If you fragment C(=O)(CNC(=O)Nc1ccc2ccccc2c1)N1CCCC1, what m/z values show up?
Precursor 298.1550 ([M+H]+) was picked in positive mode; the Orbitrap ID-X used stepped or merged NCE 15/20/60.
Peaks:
above 30% of base peak: [72.0806, 129.1024, 155.0817]
5-30%: [84.0806, 101.0344]
below 5%: [98.0599, 112.0756]
